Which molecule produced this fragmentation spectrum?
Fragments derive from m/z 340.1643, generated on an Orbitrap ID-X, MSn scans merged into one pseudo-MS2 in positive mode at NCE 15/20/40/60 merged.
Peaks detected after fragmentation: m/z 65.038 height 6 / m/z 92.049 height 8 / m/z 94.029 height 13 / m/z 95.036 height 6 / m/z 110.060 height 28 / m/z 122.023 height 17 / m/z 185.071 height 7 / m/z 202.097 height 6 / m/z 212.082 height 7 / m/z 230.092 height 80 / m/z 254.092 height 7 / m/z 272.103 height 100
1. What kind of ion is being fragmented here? [M+H]+
2. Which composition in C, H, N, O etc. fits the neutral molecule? C19H21N3O3
3. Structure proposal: CC(=O)Nc1cccc(NC(=O)c2ccnc(OC3CCCC3)c2)c1
